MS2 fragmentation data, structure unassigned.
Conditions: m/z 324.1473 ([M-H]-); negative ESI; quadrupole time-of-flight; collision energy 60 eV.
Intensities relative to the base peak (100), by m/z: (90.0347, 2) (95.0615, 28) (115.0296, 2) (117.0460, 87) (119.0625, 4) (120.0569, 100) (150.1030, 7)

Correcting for [M-H]-, the parent compound comes out at 324.1473 + 1.0073 = 325.1546 Da.
Elemental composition C17H19N5O2 (+2.2 ppm, RDBE 11), picked from 31 formulas within 10 ppm.
Sub-formulas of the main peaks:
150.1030 C8H12N3-, loss of C9H6N2O2
120.0569 C6H6N3-, loss of C11H12N2O2
119.0625 C7H7N2-, loss of C10H11N3O2
117.0460 C7H5N2-, loss of C10H13N3O2
95.0615 C5H7N2-, loss of C12H11N3O2
Structural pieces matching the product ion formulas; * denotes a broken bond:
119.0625 *Nc1ccc(C#N)cc1
117.0460 *Nc1ccc(C#N)cc1
95.0615 *c1c(C)n[nH]c1C
Match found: C17H19N5O2 / Cc1n[nH]c(C)c1C1COCCN1C(=O)Nc1ccc(C#N)cc1
WARNING: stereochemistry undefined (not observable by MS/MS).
